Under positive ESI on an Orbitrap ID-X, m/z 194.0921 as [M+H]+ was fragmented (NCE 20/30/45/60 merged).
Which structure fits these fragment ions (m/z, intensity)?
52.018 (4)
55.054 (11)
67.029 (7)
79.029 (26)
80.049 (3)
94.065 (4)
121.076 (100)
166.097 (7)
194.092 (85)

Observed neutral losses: CO (carbon monoxide) to 166.097. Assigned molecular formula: C9H11N3O2. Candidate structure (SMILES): O=C(O)c1cc(N2CCCC2)ncn1.
